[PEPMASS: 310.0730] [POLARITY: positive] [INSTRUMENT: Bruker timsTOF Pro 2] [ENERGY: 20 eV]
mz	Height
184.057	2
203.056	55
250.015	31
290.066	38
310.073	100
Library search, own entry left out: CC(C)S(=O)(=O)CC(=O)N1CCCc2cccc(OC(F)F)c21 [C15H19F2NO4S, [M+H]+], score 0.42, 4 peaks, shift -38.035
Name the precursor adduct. [M+H]+
Neutral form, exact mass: 309.0646
Write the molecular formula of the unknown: C12H14F3NO3S
Losses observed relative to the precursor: FH (hydrogen fluoride) to 290.066
Write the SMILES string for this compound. CCCS(=O)(=O)N1CCOc2c1cccc2C(F)(F)F
